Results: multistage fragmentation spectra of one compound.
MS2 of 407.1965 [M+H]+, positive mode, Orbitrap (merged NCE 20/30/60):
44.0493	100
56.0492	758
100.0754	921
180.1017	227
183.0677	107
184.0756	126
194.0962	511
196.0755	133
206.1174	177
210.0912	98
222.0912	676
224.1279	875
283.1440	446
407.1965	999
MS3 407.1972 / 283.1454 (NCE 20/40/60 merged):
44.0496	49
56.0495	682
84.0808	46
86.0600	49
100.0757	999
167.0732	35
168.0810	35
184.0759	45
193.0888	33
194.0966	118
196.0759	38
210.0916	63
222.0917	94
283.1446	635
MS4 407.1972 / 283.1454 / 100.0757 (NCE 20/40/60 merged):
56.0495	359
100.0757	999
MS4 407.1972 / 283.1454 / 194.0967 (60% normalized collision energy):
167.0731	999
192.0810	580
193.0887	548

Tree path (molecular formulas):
C24H27N2O4+, minus C7H8O2 gives C17H19N2O2+, minus C12H9NO gives C5H10NO+
C24H27N2O4+, minus C7H8O2 gives C17H19N2O2+, minus C3H7NO2 gives C14H12N+
From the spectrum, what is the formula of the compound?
C24H26N2O4
Predicted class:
Indoles and derivatives / Carbazoles
Proposed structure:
COc1ccccc1OCCNCC(O)COc1cccc2[nH]c3ccccc3c12
Putative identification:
carvedilol
